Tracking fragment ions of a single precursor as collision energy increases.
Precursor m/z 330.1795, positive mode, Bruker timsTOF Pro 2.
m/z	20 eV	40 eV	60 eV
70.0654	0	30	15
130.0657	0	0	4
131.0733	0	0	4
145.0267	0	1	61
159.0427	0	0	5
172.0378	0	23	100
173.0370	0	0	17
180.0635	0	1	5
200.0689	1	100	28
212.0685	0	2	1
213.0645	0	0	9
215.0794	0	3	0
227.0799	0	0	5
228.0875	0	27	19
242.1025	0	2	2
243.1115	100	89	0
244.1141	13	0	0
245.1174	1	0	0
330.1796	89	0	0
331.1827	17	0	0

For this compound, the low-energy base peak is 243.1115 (C12H14F3N2+) and the high-energy base peak is 172.0378 (C8H5F3N+).
How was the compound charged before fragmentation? [M+H]+
Formula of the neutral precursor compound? C16H22F3N3O
Connectivity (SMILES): N(CC)C(=O)CCN1CCN(c2cccc(C(F)(F)F)c2)CC1
What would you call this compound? N-ethyl-3-{4-[3-(trifluoromethyl)phenyl]piperazin-1-yl}propanamide
